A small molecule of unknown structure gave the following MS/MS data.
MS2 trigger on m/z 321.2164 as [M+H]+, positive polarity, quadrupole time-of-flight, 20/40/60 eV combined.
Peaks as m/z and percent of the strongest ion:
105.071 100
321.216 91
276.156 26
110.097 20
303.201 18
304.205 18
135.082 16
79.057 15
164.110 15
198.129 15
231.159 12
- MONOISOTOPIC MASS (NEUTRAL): 320.2100
- Looking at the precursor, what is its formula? C18H29N2O3+
- Major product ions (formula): 135.082 C9H11O+; 110.097 C7H12N+; 105.071 C8H9+
- Note: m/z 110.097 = C7H12N+
- Mass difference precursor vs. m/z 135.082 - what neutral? C9H18N2O2
- What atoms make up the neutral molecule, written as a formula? C18H28N2O3
- Degrees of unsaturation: 6
- List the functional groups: amide, alcohol, methoxy, tertiary amine, benzene ring, piperidine
- Structure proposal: C(OC)c1cccc(CN2CCCC(O)(CC(=O)N(C)C)C2)c1
- Library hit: 2-(3-hydroxy-1-{[3-(methoxymethyl)phenyl]methyl}piperidin-3-yl)-N,N-dimethylacetamide
